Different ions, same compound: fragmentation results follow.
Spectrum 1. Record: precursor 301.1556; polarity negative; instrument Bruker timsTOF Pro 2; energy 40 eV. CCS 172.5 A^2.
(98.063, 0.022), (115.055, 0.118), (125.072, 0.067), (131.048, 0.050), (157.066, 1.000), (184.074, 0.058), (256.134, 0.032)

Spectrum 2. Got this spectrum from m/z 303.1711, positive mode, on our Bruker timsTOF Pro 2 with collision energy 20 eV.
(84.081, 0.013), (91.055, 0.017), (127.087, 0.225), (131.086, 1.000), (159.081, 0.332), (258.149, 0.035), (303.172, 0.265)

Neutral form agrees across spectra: 302.1629 from 301.1556 as [M-H]-; 302.1638 from 303.1711 as [M+H]+.
{"formula": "C17H22N2O3", "fragments": "from the [M-H]- precursor, 256.134 C16H18NO2-; 157.066 C11H9O-; 125.072 C6H9N2O-; 115.055 C9H7-", "smiles": "Cc1ccccc1C1(C(=O)N2CCCC(O)(C(N)=O)C2)CC1", "name": "3-hydroxy-1-[1-(2-methylphenyl)cyclopropanecarbonyl]piperidine-3-carboxamide"}
